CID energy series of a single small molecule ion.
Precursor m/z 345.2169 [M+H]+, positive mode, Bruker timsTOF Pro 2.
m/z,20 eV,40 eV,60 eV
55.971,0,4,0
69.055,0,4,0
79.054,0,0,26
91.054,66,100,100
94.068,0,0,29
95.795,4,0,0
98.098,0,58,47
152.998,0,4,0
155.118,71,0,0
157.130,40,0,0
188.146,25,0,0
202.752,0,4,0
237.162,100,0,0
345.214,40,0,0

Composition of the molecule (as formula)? C20H28N2O3. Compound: N-({1-[3-(benzyloxy)cyclobutanecarbonyl]piperidin-4-yl}methyl)acetamide. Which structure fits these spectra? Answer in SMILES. O(Cc1ccccc1)C1CC(C(=O)N2CCC(CNC(C)=O)CC2)C1.
